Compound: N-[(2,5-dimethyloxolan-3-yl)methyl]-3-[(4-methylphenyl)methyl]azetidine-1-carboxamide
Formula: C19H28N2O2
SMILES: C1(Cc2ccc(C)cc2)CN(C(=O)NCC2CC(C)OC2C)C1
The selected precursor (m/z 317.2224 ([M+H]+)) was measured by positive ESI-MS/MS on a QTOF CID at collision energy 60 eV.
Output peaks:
(105.071 1.00)
(115.055 0.37)
(117.071 0.18)
(128.063 0.89)
(129.070 0.49)
(130.078 0.63)
(143.086 0.52)
(145.102 0.22)
